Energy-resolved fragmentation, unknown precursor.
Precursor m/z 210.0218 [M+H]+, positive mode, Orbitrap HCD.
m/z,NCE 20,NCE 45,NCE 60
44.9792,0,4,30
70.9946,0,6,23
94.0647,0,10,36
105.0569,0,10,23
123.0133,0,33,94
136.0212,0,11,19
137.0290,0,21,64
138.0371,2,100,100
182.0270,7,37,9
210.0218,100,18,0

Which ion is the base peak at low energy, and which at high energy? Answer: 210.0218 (C9H8NO3S+) and 138.0371 (C7H8NS+), respectively.
- Note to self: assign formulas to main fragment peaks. 182.0270 C8H8NO2S+; 138.0371 C7H8NS+; 137.0290 C7H7NS+; 136.0212 C7H6NS+; 123.0133 C6H5NS+
- Identify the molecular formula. C9H7NO3S
- Best-matching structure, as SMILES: o1cccc1-c1nc(C(=O)O)c(C)s1
